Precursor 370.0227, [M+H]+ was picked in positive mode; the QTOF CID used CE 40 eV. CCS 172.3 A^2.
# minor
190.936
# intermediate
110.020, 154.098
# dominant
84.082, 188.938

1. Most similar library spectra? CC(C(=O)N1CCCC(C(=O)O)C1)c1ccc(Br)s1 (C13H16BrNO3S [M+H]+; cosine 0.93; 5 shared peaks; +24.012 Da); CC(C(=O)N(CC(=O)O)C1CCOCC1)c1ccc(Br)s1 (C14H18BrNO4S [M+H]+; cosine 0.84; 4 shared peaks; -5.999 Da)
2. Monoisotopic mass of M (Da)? 369.0147
3. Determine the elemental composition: C14H16BrN3O2S
4. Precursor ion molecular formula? C14H17BrN3O2S+
5. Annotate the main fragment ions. 188.938 C6H6BrS+; 110.020 C6H6S+; 84.082 C5H10N+
6. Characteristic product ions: 84.082 = tetrahydropyridinium (piperidine type)
7. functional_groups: amide, piperidine, thiophene, aryl bromide
8. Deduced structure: CC(C(=O)N1CCCCC1c1ncon1)c1ccc(Br)s1
